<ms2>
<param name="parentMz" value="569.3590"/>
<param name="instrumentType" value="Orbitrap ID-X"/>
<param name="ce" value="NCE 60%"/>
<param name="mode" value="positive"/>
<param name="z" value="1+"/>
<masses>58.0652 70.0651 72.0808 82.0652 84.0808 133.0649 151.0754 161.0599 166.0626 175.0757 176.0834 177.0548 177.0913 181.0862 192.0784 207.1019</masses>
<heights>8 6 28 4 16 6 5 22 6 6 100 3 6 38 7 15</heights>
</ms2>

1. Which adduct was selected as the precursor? [M+H]+
2. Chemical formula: C33H48N2O6
3. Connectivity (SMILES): COc1cc(C=CCCCN2CCCN(CCCC=Cc3cc(OC)c(OC)c(OC)c3)CC2)cc(OC)c1OC
